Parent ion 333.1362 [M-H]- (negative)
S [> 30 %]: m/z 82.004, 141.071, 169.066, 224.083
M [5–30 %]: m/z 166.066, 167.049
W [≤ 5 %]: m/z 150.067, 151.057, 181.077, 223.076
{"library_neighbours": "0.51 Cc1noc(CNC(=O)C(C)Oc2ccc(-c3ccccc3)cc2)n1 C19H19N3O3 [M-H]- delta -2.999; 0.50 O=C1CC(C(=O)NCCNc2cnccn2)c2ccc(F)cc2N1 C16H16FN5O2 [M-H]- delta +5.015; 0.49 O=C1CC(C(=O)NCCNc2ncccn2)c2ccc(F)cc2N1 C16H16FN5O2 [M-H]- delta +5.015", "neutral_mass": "334.1430", "candidate_formulas": "C12H23F4N2O2P (+0.4 ppm), C16H27FO2S2 (-0.5 ppm), C19H18N4O2 (+1.5 ppm), C15H24ClFN2O3 (-7.4 ppm), C16H22N4O2S (-8.6 ppm); 56 CHNOPSFCl formulas within 10 ppm", "formula": "C19H18N4O2", "fragments": "224.083 C13H10N3O-; 141.071 C11H9-; 82.004 C2N3O-", "name": "N-[(3,5-dimethyl-1,2-oxazol-4-yl)methyl]-5-[(naphthalen-2-yl)methyl]-1,3,4-oxadiazol-2-amine", "smiles": "N(Cc1c(C)noc1C)c1nnc(Cc2ccc3ccccc3c2)o1", "instrument": "Bruker timsTOF Pro 2", "collision_energy": "40 eV", "ccs": "190.9"}
